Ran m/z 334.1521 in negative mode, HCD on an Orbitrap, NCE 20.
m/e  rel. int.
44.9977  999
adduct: [M+HCOO]-
neutral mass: 289.1539
formula: C14H19N5O2
precursor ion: C15H20N5O4-
rdbe: 8
smiles: CC1COCCN1Cc1cn(-c2ccnc(CO)c2)nn1
